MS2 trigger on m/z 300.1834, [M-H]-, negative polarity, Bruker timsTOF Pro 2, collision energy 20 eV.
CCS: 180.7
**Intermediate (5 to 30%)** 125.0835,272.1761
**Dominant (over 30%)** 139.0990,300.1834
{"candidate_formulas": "C8H25ClFN9 (+0.4 ppm), C16H23N5O (+1.4 ppm), C15H27NO5 (+5.8 ppm); 10 CHNOPSFCl formulas within 10 ppm", "formula": "C16H23N5O", "precursor_ion": "C16H22N5O-", "fragments": "139.0990 C6H11N4-; 125.0835 C5H9N4-", "smiles": "Cc1cc(C)c(NC(=O)Cn2nnnc2C(C)(C)C)c(C)c1"}
